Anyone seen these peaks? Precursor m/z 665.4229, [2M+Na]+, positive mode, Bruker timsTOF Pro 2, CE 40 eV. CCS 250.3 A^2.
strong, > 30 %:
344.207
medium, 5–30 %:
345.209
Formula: C16H27N5O2
Fragments: 344.207 C16H27N5NaO2+
